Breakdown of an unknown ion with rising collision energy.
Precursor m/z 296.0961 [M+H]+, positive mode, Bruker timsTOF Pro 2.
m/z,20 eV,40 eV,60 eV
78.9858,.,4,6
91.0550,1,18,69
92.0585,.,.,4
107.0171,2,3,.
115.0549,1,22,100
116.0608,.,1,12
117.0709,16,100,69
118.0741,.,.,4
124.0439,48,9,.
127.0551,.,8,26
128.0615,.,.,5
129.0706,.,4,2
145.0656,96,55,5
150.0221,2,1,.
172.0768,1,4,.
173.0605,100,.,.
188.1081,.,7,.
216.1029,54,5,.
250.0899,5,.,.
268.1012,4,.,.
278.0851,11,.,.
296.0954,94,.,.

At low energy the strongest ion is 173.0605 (C11H9O2+), but at high energy 115.0549 (C9H7+) outgrows it.
Identify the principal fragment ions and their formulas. 278.0851 C14H16NO3S+, 216.1029 C13H14NO2+, 173.0605 C11H9O2+, 145.0656 C10H9O+, 127.0551 C10H7+, 124.0439 C3H10NO2S+, 117.0709 C9H9+, 115.0549 C9H7+. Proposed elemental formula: C14H17NO4S. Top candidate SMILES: CS(=O)(=O)CCN1C(=O)CC(Cc2ccccc2)C1=O.
